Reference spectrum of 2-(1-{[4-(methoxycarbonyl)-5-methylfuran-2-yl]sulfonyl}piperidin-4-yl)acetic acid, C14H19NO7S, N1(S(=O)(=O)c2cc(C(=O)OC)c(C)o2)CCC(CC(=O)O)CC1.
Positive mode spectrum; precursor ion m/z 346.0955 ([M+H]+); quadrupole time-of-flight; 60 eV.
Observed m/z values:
67.018(72) "C4H3O+";68.050(277) "C4H6N+";69.058(178) "C4H7N+";80.049(104) "C5H6N+";82.065(697) "C5H8N+";83.049(599) "C5H7O+";83.073(108) "C5H9N+";84.080(163) "C5H10N+";85.028(185) "C4H5O2+";98.097(146) "C6H12N+";111.045(121) "C6H7O2+";113.024(625);118.066(57);123.008(1000) "C6H3O3+";142.086(163) "C7H12NO2+";155.036(131)
